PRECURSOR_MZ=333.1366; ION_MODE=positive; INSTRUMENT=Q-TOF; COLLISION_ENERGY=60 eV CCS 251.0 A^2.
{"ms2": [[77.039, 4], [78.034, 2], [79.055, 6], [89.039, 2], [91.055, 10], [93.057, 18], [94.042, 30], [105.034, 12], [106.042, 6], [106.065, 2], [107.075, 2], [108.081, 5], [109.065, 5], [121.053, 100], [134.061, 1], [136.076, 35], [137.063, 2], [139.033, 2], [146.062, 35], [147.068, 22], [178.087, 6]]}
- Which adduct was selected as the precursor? [M+H]+
- Which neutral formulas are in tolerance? C18H21ClN2O2 (+0.5 ppm), C11H21ClN8S (-1.6 ppm), C15H25Cl2F3 (+2.4 ppm), C11H26ClFN4S2 (+6.6 ppm), C13H27ClFO4P (-7.9 ppm); 66 CHNOPSFCl formulas within 10 ppm
- Molecular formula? C18H21ClN2O2
- Fragment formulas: 178.087 C10H12NO2+; 146.062 C9H8NO+; 136.076 C8H10NO+; 108.081 C7H10N+; 105.034 C7H5O+; 93.057 C6H7N+; 91.055 C7H7+; 79.055 C6H7+
- SMILES: COc1ccc(CNCc2ccc(C)c(Cl)c2)cc1NC(C)=O
- Chemical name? N-[5-({[(3-chloro-4-methylphenyl)methyl]amino}methyl)-2-methoxyphenyl]acetamide
